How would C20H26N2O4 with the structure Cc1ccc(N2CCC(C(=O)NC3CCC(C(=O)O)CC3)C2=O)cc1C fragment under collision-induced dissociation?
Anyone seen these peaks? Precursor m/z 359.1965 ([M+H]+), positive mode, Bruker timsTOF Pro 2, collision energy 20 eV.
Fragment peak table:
mz,intensity,formula
126.0915,17,C7H12NO+
188.1079,4,C12H14NO+
215.1186,35,C13H15N2O+
216.1026,88,C13H14NO2+
233.1290,24,C13H17N2O2+
313.1913,7,C19H25N2O2+
341.1865,48,C20H25N2O3+
359.1973,100,C20H27N2O4+
